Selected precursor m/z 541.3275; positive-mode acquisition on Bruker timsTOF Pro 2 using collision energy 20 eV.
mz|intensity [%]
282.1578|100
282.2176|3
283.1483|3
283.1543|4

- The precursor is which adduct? [2M+Na]+
- Exact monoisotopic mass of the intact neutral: 259.1685
- Give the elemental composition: C15H21N3O
- Composition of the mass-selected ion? C30H42N6NaO2+
- Give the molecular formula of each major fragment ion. 282.1578 C15H21N3NaO+
